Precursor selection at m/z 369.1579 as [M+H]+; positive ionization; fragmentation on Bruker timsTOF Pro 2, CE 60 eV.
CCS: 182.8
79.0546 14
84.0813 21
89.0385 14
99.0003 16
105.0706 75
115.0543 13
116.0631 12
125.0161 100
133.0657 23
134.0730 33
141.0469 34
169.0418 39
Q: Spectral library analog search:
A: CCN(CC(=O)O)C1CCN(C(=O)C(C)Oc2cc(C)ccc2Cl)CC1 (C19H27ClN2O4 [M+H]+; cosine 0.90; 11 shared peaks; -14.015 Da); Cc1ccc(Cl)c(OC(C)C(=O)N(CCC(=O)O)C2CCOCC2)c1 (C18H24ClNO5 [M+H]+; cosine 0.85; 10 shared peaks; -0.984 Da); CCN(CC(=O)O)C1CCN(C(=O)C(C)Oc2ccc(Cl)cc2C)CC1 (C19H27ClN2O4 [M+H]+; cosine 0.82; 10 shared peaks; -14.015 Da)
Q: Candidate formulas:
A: C18H25ClN2O4 (+0.9 ppm), C13H26Cl2N6O2 (+3.2 ppm), C18H24O8 (+9.5 ppm); 82 CHNOPSFCl formulas within 10 ppm
Q: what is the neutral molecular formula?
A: C18H25ClN2O4
Q: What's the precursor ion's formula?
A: C18H26ClN2O4+
Q: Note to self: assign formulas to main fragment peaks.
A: 169.0418 C9H10ClO+, 141.0469 C8H10Cl+, 133.0657 C9H9O+, 125.0161 C7H6Cl+, 105.0706 C8H9+
Q: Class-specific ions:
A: 125.0161 = chlorobenzyl; 84.0813 = tetrahydropyridinium (piperidine type)
Q: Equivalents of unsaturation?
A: 7
Q: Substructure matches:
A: carboxylic acid; amide; tertiary amine; benzene ring; piperidine; aryl chloride
Q: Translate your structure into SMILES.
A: Cc1ccc(Cl)c(OC(C)C(=O)N2CCC(N(C)CC(=O)O)CC2)c1
